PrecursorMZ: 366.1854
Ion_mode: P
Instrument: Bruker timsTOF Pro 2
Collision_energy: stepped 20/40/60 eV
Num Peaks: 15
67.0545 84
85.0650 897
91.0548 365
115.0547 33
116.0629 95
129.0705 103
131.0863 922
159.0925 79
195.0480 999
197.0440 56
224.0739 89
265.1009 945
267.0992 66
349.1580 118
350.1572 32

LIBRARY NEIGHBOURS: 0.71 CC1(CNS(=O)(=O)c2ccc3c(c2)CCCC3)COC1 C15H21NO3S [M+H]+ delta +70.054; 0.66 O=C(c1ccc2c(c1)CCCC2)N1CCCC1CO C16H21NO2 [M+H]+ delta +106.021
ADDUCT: [M+NH4]+
FORMULA: C18H24N2O3S
DIAGNOSTIC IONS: 91.0548 = benzyl/tropylium
RDBE: 8
SMILES: N#CCCN(C1CCOCC1)S(=O)(=O)c1ccc2c(c1)CCCC2
NAME: N-(2-cyanoethyl)-N-(oxan-4-yl)-5,6,7,8-tetrahydronaphthalene-2-sulfonamide
